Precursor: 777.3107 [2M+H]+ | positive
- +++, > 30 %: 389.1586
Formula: C20H19F3N4O
Rdbe: 12
Instrument: Bruker timsTOF Pro 2
Collision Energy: 60 eV
Ccs: 273.9
